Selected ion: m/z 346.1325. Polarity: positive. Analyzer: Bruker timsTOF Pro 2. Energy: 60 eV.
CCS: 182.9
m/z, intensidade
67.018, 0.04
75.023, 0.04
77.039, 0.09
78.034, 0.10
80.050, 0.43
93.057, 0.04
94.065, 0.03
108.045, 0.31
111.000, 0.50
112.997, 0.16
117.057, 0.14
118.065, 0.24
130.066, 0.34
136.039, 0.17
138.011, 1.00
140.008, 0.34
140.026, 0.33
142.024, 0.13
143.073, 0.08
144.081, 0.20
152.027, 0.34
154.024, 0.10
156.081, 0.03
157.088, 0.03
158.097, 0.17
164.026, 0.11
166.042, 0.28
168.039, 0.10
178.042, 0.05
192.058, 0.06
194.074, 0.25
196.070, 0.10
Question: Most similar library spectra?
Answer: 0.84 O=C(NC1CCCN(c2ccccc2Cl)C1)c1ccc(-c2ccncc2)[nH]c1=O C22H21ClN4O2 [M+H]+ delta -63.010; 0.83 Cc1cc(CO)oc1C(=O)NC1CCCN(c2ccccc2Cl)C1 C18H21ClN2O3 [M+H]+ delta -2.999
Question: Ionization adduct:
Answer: [M+H]+
Question: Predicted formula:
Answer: C18H20ClN3O2
Question: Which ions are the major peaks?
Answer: 152.027 C8H7ClN+; 138.011 C7H5ClN+; 130.066 C9H8N+; 111.000 C6H4Cl+; 80.050 C5H6N+
Question: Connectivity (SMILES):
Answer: Cn1ccc(C(=O)NC2CCCN(c3ccccc3Cl)C2)cc1=O
Question: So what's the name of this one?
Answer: N-[1-(2-chlorophenyl)piperidin-3-yl]-1-methyl-2-oxo-1,2-dihydropyridine-4-carboxamide
